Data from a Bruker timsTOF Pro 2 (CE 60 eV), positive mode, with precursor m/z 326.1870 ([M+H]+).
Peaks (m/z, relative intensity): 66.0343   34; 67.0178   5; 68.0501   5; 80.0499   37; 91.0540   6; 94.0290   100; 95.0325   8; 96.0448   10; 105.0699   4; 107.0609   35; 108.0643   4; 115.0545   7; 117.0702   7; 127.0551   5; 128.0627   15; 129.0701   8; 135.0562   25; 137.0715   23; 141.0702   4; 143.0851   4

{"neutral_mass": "325.1790", "precursor_ion": "C19H24N3O2+", "fragments": "137.0715 C7H9N2O+; 135.0562 C7H7N2O+; 129.0701 C10H9+; 128.0627 C10H8+; 107.0609 C6H7N2+; 96.0448 C5H6NO+; 80.0499 C5H6N+; 66.0343 C4H4N+", "formula": "C19H23N3O2", "rdbe": "10", "groups": "amide, alcohol, benzene ring, piperidine, pyrimidine", "smiles": "c1(C)nc(C)ncc1C(=O)N1CCC(c2ccccc2CO)CC1"}
